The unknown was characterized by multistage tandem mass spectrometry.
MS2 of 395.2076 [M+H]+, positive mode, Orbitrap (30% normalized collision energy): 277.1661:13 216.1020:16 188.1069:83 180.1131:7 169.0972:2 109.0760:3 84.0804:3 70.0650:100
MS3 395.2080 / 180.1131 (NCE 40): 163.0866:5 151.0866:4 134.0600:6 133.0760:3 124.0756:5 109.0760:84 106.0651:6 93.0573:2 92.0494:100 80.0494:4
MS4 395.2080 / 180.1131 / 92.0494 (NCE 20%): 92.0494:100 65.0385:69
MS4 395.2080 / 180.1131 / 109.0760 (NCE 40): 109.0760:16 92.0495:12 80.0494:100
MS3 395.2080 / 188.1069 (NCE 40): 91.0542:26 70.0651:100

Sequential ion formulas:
C22H27N4O3+, minus C13H13NO2 gives C9H14N3O+, minus C3H8N2O gives C6H6N+
C22H27N4O3+, minus C13H13NO2 gives C9H14N3O+, minus C3H5NO gives C6H9N2+
C22H27N4O3+, minus C10H13N3O2 gives C12H14NO+
Give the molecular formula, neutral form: C22H26N4O3. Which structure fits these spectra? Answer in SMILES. O=C(CCNC(=O)C1CCCN1C(=O)Cc1ccccc1)NCc1cccnc1.
